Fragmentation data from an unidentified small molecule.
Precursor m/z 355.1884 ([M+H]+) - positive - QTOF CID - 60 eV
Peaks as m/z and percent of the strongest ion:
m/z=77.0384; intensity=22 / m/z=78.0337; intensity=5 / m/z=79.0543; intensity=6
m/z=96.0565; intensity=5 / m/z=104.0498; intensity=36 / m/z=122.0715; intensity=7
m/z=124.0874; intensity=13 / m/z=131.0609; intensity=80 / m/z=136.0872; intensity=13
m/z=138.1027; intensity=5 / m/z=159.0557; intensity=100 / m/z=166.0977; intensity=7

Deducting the [M+H]+ adduct from the precursor gives 355.1884 - 1.0073 = 354.1811 Da.
10 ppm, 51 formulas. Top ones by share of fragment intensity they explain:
C15H23FN6O3 -1.3 ppm, 100%
C18H22N6O2 +2.0 ppm, 100%
C13H23ClN10 +4.4 ppm, 100%
Coverage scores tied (C18H22N6O2, C13H23ClN10); formula set to C18H22N6O2 (+2.0 ppm, RDBE 11).
Assigned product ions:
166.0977 C8H12N3O+, loss of C10H11N3O
159.0557 C9H7N2O+, loss of C9H16N4O
136.0872 C7H10N3+, loss of C11H13N3O2
131.0609 C8H7N2+, loss of C10H16N4O2
124.0874 C6H10N3+, loss of C12H13N3O2
122.0715 C6H8N3+, loss of C12H15N3O2
104.0498 C7H6N+, loss of C11H17N5O2
Q: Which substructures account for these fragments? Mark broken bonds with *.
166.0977 *CC1OCCC1c1nc(C)n[nH]1
159.0557 *C(=O)c1cn2ccc(C)cc2n1
131.0609 *c1cn2ccc(C)cc2n1
124.0874 *CCC(*)c1nc(C)n[nH]1
Spectrum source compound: Cc1ccn2cc(C(=O)N(C)CC3OCCC3c3nc(C)n[nH]3)nc2c1, C18H22N6O2.
Mirror-image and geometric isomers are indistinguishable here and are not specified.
